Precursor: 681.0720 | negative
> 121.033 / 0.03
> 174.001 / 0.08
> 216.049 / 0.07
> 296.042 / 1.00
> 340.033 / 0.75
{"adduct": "[2M-H]-", "neutral_mass": "341.0392", "formula": "C14H15NO5S2", "fragments": "296.042 C13H14NO3S2-; 216.049 C12H10NOS-; 174.001 C9H4NOS-", "groups": "carboxylic acid, amide, sulfone, benzene ring, thiophene", "smiles": "CC(C)(C(=O)Nc1ccc2sc(C(=O)O)cc2c1)S(C)(=O)=O", "instrument": "Bruker timsTOF Pro 2", "collision_energy": "20/40/60 eV combined", "ccs": "251.5"}
